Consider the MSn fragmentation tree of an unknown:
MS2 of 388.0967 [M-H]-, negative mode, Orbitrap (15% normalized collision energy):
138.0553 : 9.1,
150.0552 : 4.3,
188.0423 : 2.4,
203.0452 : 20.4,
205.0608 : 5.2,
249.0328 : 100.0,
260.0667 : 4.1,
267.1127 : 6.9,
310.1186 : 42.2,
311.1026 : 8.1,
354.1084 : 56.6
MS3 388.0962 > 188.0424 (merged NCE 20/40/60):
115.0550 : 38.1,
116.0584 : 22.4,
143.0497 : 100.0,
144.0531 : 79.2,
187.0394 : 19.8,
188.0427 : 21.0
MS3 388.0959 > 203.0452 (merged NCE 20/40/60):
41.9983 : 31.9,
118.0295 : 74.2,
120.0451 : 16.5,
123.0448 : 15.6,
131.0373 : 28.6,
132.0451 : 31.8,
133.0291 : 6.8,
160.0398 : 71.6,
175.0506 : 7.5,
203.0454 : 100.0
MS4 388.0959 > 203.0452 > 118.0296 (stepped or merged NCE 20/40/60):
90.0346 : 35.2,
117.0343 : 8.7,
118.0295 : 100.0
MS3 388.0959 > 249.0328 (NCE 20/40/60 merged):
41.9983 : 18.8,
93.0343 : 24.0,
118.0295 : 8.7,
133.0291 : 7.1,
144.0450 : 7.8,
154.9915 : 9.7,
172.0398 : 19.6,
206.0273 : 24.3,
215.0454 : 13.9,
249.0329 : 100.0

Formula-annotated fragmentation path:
C18H18N3O5S- -(C8H10NO5)-> C10H8N2S-
C18H18N3O5S- -(C8H11NO2S)-> C10H7N2O3- -(C3H3NO2)-> C7H4NO-
C18H18N3O5S- -(C7H9NO2)-> C11H9N2O3S-
Which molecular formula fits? C18H19N3O5S
Compound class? Beta lactams
Title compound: Cefprozil
Structural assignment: CC=CC1=C(C(=O)O)N2C(=O)C(NC(=O)C(N)c3ccc(O)cc3)C2SC1
